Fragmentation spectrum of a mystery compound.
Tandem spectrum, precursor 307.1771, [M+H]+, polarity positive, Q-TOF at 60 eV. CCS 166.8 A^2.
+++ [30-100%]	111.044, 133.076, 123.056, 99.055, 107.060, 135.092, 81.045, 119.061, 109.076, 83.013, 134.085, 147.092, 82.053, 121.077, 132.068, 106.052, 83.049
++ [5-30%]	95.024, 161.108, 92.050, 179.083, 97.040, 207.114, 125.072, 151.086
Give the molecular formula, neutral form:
C15H22N4O3
Substructures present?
amide, lactam, piperazine, imidazole
Which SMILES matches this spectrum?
CCn1ccnc1C1OCCCC1C(=O)N1CCNC(=O)C1
Which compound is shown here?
4-[(2R,3R)-2-(1-ethyl-1H-imidazol-2-yl)oxane-3-carbonyl]piperazin-2-one
